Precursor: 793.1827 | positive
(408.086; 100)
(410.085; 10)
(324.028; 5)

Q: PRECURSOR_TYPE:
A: [2M+Na]+
Q: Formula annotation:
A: C18H18F3NO3S
Q: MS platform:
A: Bruker timsTOF Pro 2
Q: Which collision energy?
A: 20/40/60 eV combined
Q: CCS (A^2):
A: 260.8
